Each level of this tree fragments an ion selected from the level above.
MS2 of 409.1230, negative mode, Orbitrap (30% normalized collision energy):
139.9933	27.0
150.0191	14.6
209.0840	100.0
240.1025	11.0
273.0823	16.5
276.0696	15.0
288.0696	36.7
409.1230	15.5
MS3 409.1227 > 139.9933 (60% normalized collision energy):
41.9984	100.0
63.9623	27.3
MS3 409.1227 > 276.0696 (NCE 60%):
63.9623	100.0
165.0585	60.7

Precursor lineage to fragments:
C22H21N2O4S- -(C16H17N2O2)-> C6H4O2S-
C22H21N2O4S- -(C8H7NO)-> C14H14NO3S-
Precursor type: [M-H]-
Empirical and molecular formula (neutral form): C22H22N2O4S
Suggested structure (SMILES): CN(c1ccccc1OC)S(=O)(=O)c1ccc(C(=O)NCc2ccccc2)cc1
